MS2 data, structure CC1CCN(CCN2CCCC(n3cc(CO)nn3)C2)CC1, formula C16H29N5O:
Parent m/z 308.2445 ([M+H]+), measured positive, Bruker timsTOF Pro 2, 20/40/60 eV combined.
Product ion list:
Minor [0-5%]: 112.1120 [C7H14N+]	111.1037 [C7H13N+]	110.0967 [C7H12N+]
Intermediate [5-30%]: 209.2015 [C13H25N2+]	209.1400 [C10H17N4O+]	96.0812 [C6H10N+]	84.0812 [C5H10N+]
Dominant [30-100%]: 308.2450 [C16H30N5O+]	126.1279 [C8H16N+]
Ion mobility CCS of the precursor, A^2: 172.2
